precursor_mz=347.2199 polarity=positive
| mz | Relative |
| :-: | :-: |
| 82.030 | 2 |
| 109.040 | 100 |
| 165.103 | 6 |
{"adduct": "[M+H]+", "formula": "C17H26N6O2", "fragments": "165.103 C9H13N2O+; 109.040 C5H5N2O+", "rdbe": "8", "groups": "amide; methoxy; pyrrolidine; pyrazole", "smiles": "COC1CC(c2nncn2C)N(C(=O)c2cnn(CC(C)C)c2C)C1", "instrument": "Bruker timsTOF Pro 2", "collision_energy": "60 eV", "ccs": "188.3"}
